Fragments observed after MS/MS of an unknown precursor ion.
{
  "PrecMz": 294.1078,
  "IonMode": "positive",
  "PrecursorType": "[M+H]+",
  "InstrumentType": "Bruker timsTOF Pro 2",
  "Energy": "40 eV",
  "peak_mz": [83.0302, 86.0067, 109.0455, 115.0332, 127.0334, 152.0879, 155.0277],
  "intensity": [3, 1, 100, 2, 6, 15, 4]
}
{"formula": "C14H16FN3OS", "smiles": "CN(CC(=O)N(C)c1nccs1)Cc1cccc(F)c1"}
